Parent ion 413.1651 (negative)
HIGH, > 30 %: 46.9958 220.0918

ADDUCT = [M+HCOO]-
CANDIDATE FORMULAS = C20H24N4OS (-0.5 ppm), C20H30ClO2P (-0.8 ppm), C13H21FN10S (+3.7 ppm), C17H31ClFO3P (-3.9 ppm); 37 CHNOPSFCl formulas within 5 ppm
FORMULA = C20H24N4OS
SMILES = CSCCC(NC(=O)NCCc1ccccc1)c1nc2ccccc2[nH]1
INSTRUMENT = Orbitrap ID-X
COLLISION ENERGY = 60% (normalized)
